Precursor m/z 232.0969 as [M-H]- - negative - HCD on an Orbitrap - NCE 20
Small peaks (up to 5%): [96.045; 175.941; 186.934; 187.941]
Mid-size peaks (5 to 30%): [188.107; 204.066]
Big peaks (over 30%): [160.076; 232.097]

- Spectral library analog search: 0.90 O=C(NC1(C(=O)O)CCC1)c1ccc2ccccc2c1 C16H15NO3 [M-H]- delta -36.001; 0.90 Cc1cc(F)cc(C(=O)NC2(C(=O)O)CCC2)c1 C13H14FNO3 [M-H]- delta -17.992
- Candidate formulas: C7H16N5O2P (+0.1 ppm), C8H15F4NO2 (+1.2 ppm), C6H12FN7O2 (+2.3 ppm), C11H17F2NS (-3.4 ppm), C13H15NO3 (-4.4 ppm); 6 CHNOPSFCl formulas within 5 ppm
- Molecular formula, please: C13H15NO3
- Note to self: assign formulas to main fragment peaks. 204.066 C11H10NO3-; 188.107 C12H14NO-; 160.076 C10H10NO-; 96.045 C5H6NO-
- Neutral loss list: C2H4 (ethylene) to 204.066; CO2 (carbon dioxide) to 188.107
- Structure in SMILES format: Cc1cccc(C(=O)NC2(C(=O)O)CCC2)c1
